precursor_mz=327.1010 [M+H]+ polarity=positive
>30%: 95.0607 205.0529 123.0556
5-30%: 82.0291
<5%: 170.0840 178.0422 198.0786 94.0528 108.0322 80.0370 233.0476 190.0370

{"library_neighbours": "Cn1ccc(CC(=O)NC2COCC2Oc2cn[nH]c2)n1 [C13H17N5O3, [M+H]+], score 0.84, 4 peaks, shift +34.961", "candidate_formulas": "C17H15ClN4O (+0.9 ppm), C13H16FN4O3P (-2.1 ppm), C9H13F3N6O4 (-4.0 ppm), C11H17ClF2N4O3 (-6.1 ppm); 79 CHNOPSFCl formulas within 10 ppm", "formula": "C17H15ClN4O", "fragments": "205.0529 C11H10ClN2+, 170.0840 C11H10N2+, 123.0556 C6H7N2O+, 95.0607 C5H7N2+, 82.0291 C4H4NO+", "smiles": "c1c(C(=O)N2CCn3c(cc4cc(Cl)ccc43)C2)cnnc1C", "instrument": "Bruker timsTOF Pro 2", "collision_energy": "40 eV", "ccs": "184.4"}
